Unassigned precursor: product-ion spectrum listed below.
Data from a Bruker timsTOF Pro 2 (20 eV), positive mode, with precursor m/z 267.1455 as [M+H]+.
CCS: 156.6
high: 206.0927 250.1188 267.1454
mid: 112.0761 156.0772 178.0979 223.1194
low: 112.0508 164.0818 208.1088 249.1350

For [M+H]+ the neutral molecule weighs 267.1455 - 1.0073 = 266.1382.
My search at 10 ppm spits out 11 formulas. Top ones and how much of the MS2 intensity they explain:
C12H18N4O3 +1.3 ppm, 100%
C10H20F2N4S +2.1 ppm, 91%
C7H19ClN8O +4.5 ppm, 98%
C10H23N2O4P -5.0 ppm, 100%
Tie-break: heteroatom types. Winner C12H18N4O3 (+1.3 ppm, RDBE 6); runner-up C10H23N2O4P needs more element kinds.
Going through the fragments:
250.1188 C12H16N3O3+, loss of ammonia (H3N)
223.1194 C10H15N4O2+, loss of C2H4O
208.1088 C10H14N3O2+, loss of C2H5NO
206.0927 C10H12N3O2+, loss of C2H7NO
178.0979 C9H12N3O+, loss of C3H7NO2
156.0772 C6H10N3O2+, loss of C6H9NO
112.0761 C6H10NO+, loss of C6H9N3O2
112.0508 C4H6N3O+, loss of C8H13NO2
Each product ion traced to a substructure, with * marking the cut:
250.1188 *C(=O)CCC(Nc1cncc(OCCO)n1)C(*)C
223.1194 *Oc1cncc(NC2CCC(=O)NC2C)n1
208.1088 *CC(Nc1cncc(OCCO)n1)C(*)C
156.0772 *Nc1cncc(OCCO)n1
Identified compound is 5-{[6-(2-hydroxyethoxy)pyrazin-2-yl]amino}-6-methylpiperidin-2-one; C12H18N4O3; CC1NC(=O)CCC1Nc1cncc(OCCO)n1
